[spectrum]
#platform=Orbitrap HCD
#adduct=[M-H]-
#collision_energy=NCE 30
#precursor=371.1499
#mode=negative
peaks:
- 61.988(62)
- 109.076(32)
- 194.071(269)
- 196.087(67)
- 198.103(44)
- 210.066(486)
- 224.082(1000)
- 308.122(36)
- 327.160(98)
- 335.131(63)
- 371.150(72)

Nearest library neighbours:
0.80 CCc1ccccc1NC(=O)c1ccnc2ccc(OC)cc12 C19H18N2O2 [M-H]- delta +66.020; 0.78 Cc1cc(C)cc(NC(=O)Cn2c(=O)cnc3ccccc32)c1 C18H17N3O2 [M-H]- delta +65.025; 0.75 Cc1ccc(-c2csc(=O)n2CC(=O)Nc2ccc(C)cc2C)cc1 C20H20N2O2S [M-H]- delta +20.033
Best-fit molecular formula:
C22H20N4O2
Proposed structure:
Cc1cccc(NC(=O)Cn2c(=O)n(-c3ccccc3)c3ncccc32)c1C
